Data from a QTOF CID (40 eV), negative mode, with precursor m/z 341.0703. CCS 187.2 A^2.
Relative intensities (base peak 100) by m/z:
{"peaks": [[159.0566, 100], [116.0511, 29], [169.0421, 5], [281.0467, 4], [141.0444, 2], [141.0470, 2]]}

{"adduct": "[M-H]-", "neutral_mass": "342.0771", "formula": "C18H15ClN2O3", "fragments": "169.0421 C9H10ClO-; 159.0566 C9H7N2O-; 116.0511 C8H6N-", "name": "3-(3-chlorophenyl)-3-[(1H-indol-4-yl)formamido]propanoic acid", "smiles": "O=C(O)CC(NC(=O)c1cccc2[nH]ccc12)c1cccc(Cl)c1"}
